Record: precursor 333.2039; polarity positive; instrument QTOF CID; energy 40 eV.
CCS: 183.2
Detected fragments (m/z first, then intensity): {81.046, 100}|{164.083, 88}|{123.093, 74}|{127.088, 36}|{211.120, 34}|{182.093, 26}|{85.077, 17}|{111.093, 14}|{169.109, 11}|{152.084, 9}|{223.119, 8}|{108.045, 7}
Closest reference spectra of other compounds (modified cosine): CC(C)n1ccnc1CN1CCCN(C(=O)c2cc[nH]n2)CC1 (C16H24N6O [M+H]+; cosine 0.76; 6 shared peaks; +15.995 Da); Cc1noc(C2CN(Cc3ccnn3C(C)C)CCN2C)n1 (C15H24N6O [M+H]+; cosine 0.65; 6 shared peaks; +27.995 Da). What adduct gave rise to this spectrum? [M+H]+. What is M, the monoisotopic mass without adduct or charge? 332.1961. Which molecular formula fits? C16H24N6O2. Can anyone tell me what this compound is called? N-[3-(3-methyl-1,2,4-oxadiazol-5-yl)-1-{[1-(propan-2-yl)-1H-imidazol-5-yl]methyl}pyrrolidin-3-yl]acetamide. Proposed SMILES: CC(=O)NC1(c2nc(C)no2)CCN(Cc2cncn2C(C)C)C1.
